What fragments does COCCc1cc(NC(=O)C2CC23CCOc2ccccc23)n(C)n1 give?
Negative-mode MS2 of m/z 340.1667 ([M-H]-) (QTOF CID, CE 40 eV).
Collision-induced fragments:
INTENSE (over 30%)	139.075, 154.099 [C7H12N3O-], 159.082 [C11H11O-]
MODERATE (5 to 30%)	130.042 [C7H4N3-], 141.071 [C11H9-], 152.083 [C7H10N3O-], 157.066 [C11H9O-], 185.061 [C12H9O2-]
FAINT (up to 5%)	94.041 [C4H4N3-], 143.049 [C10H7O-]
